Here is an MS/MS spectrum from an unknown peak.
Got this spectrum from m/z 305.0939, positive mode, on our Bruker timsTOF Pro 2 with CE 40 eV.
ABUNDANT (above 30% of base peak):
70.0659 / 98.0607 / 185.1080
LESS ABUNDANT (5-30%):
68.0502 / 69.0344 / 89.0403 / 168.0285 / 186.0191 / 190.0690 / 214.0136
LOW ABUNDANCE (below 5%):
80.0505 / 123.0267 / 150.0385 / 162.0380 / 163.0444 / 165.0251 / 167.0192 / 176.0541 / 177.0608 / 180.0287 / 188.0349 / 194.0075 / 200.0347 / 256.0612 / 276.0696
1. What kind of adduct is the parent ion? [M+H]+
2. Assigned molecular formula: C13H15F3N2OS
3. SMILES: Cc1ccc(NC(=O)C2CCNC2)c(SC(F)(F)F)c1
